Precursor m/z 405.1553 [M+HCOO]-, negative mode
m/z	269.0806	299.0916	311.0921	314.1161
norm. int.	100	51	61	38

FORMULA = C20H24O6
FRAGMENTS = 314.1161 C18H18O5-, 311.0921 C18H15O5-, 299.0916 C17H15O5-, 269.0806 C16H13O4-
CLASS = 2-arylbenzofuran flavonoids
SMILES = COc1cc(C2Oc3c(OC)cc(CCCO)cc3C2CO)ccc1O
NAME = Dihydrodehydrodiconiferyl alcohol
REPORTED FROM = Santalum album, Eucommia ulmoides, Vitex rotundifolia and 8 more
INSTRUMENT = Orbitrap ID-X
COLLISION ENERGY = 60% (normalized)
